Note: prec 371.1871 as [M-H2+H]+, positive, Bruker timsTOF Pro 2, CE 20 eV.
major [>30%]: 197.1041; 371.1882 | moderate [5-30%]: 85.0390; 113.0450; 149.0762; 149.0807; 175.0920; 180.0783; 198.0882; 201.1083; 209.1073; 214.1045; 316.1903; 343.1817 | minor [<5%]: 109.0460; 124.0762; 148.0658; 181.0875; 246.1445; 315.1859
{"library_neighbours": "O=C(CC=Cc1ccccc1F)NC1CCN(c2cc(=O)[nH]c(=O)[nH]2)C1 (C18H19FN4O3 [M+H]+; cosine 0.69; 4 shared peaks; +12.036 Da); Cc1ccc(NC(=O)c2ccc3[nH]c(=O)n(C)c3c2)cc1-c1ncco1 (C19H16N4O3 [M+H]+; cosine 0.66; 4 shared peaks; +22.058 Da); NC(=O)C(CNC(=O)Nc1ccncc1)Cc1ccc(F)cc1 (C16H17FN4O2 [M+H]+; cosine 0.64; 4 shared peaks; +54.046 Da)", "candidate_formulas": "C15H25F5N4O (+1.7 ppm), C20H25FN4O2 (-1.8 ppm), C11H28N6O8 (-3.7 ppm), C20H28N4OS (-7.8 ppm), C17H28F4O4 (+8.3 ppm); 61 CHNOPSFCl formulas within 10 ppm", "formula": "C20H25FN4O2", "fragments": "197.1041 C8H13N4O2+, 180.0783 C8H10N3O2+, 175.0920 C12H12F+, 149.0807 C7H9N4+, 149.0762 C10H10F+", "smiles": "CC1(Cc2ccc(F)cc2)CCCN1C(=O)c1cn(C2CCOCC2)nn1"}
